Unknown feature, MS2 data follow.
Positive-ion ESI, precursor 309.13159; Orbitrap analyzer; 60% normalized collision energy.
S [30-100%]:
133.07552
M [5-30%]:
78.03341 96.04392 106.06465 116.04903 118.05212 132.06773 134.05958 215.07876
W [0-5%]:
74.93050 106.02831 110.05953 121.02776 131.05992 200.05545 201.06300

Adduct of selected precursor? [M+H]+
Exact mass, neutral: 308.1249
What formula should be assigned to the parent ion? C15H16F3N4+
Assign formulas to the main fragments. 133.07552 C8H9N2+, 132.06773 C8H8N2+, 116.04903 C8H6N+
What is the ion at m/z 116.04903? C8H6N+
Assign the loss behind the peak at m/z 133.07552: C7H7F3N2
Determine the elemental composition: C15H15F3N4
What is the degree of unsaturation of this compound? 9
Functional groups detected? pyridine, trifluoromethyl
Annotation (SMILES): CN(c1ccc(C(F)(F)F)cn1)C1CN(c2ccccn2)C1
